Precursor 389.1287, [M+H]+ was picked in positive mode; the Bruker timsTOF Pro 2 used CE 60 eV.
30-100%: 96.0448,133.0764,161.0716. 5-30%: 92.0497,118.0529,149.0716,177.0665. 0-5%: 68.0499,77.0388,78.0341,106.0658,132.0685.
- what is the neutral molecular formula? C18H20N4O4S
- Structure, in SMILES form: Cn1c(=O)n(C)c2cc(S(=O)(=O)N3CCC(Oc4cccnc4)C3)ccc21
